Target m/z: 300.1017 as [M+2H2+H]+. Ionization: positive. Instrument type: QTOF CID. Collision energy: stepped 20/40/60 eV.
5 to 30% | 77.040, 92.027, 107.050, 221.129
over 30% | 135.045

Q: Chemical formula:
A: C12H13N3O4S
Q: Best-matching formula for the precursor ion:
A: C12H18N3O4S+
Q: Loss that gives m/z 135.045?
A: C4H11N3O2S
Q: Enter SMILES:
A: Cc1cc(NS(=O)(=O)c2cnn(C)c2)ccc1C(=O)O
